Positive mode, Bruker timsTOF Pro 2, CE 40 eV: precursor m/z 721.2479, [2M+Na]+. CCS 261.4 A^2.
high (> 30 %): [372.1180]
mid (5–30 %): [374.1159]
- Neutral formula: C17H23N3OS2
